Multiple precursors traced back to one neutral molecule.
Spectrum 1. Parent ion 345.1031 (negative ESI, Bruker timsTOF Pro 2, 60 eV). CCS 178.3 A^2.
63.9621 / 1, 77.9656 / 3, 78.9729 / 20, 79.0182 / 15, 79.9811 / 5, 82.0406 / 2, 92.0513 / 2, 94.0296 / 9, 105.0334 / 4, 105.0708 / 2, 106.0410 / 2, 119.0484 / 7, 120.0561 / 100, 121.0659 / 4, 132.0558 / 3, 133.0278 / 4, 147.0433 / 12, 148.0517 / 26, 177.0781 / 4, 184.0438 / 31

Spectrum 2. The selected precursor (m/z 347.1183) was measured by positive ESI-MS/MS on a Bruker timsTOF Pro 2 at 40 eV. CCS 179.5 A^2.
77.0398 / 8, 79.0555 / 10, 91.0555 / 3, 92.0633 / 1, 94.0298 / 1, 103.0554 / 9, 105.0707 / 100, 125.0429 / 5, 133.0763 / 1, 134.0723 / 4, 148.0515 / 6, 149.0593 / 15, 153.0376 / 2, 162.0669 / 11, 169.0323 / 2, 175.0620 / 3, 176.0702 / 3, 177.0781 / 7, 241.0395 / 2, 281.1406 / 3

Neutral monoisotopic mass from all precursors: 346.1104 from 345.1031 as [M-H]-, 346.1110 from 347.1183 as [M+H]+.
Question: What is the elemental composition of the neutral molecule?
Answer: C16H18N4O3S
Question: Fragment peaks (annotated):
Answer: from the [M-H]- precursor, 184.0438 C8H10NO2S-, 148.0517 C7H6N3O-, 120.0561 C6H6N3-, 79.9811 H2NO2S-, 78.9729 HNO2S-
Question: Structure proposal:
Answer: Cc1ccc(S(=O)(=O)NCCc2nnc(-c3ccco3)[nH]2)c(C)c1
